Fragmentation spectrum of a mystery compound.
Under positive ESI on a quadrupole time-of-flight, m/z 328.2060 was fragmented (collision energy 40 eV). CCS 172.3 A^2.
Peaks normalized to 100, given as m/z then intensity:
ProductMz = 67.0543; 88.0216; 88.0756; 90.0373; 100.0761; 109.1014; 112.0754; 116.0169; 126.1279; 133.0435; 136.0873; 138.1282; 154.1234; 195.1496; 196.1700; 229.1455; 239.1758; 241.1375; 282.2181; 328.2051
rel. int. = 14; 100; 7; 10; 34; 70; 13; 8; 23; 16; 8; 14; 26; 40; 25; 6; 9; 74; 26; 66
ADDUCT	[M+H]+
FRAGMENTS	282.2181 C15H28N3O2+, 241.1375 C12H21N2OS+, 196.1700 C12H22NO+, 195.1496 C11H19N2O+, 154.1234 C9H16NO+, 109.1014 C8H13+, 100.0761 C5H10NO+, 88.0216 C3H6NS+
FORMULA	C16H29N3O2S
RDBE	4
GROUPS	amide; secondary amine; tertiary amine; thioether; morpholine
SMILES	O=C(NCC1(CN2CCOCC2)CCCCC1)C1CSCN1
